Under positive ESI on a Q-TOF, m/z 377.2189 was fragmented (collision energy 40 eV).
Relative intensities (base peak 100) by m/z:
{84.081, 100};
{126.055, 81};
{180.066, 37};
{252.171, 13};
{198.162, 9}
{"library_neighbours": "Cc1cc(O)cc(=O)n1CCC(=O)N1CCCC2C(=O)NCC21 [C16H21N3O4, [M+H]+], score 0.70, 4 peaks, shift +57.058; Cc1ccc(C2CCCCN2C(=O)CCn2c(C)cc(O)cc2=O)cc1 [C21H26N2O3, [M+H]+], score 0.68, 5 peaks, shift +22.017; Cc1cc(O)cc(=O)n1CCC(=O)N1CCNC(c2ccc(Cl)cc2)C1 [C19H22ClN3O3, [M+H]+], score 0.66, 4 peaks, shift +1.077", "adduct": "[M+H]+", "formula": "C19H28N4O4", "rdbe": "8", "smiles": "Cc1cc(O)cc(=O)n1CCC(=O)N1CCN(C(=O)CN2CCCC2)CC1"}
